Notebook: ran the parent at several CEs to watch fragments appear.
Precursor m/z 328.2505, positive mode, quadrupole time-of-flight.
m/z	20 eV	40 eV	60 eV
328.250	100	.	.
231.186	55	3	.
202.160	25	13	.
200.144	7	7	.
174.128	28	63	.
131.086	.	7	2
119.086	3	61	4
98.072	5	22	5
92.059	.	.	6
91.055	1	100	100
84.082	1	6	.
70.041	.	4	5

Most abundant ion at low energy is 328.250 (C19H30N5+); at high energy it is 91.055 (C7H7+).
Question: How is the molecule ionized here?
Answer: [M+H]+
Question: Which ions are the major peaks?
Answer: 231.186 C15H23N2+, 202.160 C14H20N+, 174.128 C12H16N+, 119.086 C9H11+, 98.072 C4H8N3+, 91.055 C7H7+
Question: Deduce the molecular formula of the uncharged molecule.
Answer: C19H29N5
Question: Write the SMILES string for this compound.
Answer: CCn1cnnc1CNC1CCN(C(C)Cc2ccccc2)CC1
